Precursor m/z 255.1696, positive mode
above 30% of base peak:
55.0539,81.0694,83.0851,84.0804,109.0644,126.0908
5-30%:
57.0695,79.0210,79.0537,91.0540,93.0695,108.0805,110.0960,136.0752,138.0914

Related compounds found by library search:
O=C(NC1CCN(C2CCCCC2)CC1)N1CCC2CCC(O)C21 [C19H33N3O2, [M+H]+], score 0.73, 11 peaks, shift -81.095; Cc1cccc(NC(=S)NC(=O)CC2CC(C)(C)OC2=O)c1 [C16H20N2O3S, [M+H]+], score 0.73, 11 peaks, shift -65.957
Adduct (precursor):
[M+H]+
Formula:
C13H22N2O3
Assign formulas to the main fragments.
126.0908 C7H12NO+; 109.0644 C7H9O+; 84.0804 C5H10N+; 83.0851 C6H11+; 81.0694 C6H9+
Assigned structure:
CC(C)(C)OC(=O)N1CCC2(CCC(=O)N2)CC1
Chemical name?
tert-Butyl 2-oxo-1,8-diazaspiro[4.5]decane-8-carboxylate
Which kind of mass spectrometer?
Orbitrap ID-X
CE:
60% (normalized)
